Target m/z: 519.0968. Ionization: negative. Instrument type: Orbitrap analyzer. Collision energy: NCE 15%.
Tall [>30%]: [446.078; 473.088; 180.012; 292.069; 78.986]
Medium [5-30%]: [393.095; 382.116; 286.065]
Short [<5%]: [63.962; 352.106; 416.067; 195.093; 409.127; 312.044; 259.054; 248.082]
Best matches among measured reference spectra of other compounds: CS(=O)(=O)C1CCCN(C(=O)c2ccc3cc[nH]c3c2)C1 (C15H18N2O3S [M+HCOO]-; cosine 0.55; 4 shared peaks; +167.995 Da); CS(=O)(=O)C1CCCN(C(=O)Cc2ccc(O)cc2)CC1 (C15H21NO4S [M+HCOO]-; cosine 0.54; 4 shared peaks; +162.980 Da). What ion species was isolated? [M+HCOO]-. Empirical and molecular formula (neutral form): C22H17F3N4O3S. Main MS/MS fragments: 473.088 C22H16F3N4O3S-, 446.078 C21H15F3N3O3S-, 352.106 C20H13F3N3-, 180.012 C8H6NO2S-, 78.986 CH3O2S-, 63.962 O2S-.
